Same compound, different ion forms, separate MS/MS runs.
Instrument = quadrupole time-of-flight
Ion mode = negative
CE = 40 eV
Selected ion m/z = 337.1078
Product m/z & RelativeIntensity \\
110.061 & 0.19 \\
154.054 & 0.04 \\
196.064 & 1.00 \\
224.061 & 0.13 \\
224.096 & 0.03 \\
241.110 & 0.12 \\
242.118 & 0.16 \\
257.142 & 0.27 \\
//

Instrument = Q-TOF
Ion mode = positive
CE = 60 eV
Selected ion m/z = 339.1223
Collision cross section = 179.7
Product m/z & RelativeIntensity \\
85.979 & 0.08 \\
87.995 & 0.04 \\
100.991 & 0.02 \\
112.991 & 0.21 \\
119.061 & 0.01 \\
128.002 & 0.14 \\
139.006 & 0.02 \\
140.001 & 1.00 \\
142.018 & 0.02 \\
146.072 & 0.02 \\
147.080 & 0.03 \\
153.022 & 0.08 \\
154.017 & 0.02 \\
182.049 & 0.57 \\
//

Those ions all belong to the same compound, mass 338.1151 from 337.1078 as [M-H]-; 338.1150 from 339.1223 as [M+H]+.
- Which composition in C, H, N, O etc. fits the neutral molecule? C15H19ClN4O3
- Fragment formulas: from the [M+H]+ precursor, 182.049 C8H9ClN3+; 153.022 C7H6ClN2+; 140.001 C5H3ClN3+; 128.002 C4H3ClN3+; 112.991 C4H2ClN2+
- Canonical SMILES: C1(C(C)(NC(=O)c2nc(N3CCCC3)ncc2Cl)C(=O)O)CC1
